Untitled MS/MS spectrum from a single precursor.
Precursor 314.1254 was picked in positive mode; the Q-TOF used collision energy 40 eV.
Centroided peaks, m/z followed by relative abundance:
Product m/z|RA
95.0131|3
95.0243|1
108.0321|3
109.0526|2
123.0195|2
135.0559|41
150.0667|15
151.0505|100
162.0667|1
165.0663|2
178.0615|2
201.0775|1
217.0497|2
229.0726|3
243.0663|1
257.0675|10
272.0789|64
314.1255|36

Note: [M+H]+ assumed; M = 314.1254 - 1.0073 = 313.1181 Da.
Exam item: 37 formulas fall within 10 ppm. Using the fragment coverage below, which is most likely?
C15H15N5O3 +2.0 ppm, 99%
C13H20N3O4P -3.3 ppm, 99%
C14H20ClN3O3 -3.8 ppm, 99%
C10H16ClN9O +4.8 ppm, 99%
Equal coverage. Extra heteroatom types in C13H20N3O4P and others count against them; C15H15N5O3 stands (+2.0 ppm, RDBE 11).
Product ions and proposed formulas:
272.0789 C12H10N5O3+, loss of propene (C3H6)
150.0667 C7H8N3O+, loss of C8H8N2O2
135.0559 C7H7N2O+, loss of C8H9N3O2
Here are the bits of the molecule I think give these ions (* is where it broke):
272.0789 *n1nc(-c2nc(-c3ccc(=O)n(C)c3)no2)ccc1=O
135.0559 *c1ccc(=O)n(CCC)n1
Compound: CCCn1nc(-c2nc(-c3ccc(=O)n(C)c3)no2)ccc1=O; Formula: C15H15N5O3
